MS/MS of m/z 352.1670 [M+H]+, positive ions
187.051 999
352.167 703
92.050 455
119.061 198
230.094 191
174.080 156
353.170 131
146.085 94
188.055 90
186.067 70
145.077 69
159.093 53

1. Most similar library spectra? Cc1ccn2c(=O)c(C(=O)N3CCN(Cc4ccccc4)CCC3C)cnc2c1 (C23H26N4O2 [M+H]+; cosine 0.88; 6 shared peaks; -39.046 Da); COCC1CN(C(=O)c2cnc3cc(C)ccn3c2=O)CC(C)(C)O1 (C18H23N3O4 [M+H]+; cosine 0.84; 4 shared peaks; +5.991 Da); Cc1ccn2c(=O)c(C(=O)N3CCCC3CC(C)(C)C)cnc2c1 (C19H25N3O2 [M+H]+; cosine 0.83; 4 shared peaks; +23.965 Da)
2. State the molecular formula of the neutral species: C20H21N3O3
3. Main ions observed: 230.094 C12H12N3O2+, 187.051 C10H7N2O2+, 186.067 C10H8N3O+, 145.077 C9H9N2+, 119.061 C7H7N2+
4. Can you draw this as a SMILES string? Cc1ccn2c(=O)c(C(=O)NCCOc3c(C)cccc3C)cnc2c1
5. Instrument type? Bruker timsTOF Pro 2
6. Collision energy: 20/40/60 eV combined
7. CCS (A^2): 187.0
